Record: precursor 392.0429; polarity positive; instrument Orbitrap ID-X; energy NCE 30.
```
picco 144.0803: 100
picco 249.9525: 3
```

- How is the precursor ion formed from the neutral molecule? [M+H]+
- MONOISOTOPIC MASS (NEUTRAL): 391.0354
- Molecular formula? C17H18BrN3OS
- Annotated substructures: amide, benzene ring, indole, thiazole, aryl bromide
- In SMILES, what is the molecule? CC(C)c1sc(Br)nc1C(=O)NCCc1c[nH]c2ccccc12
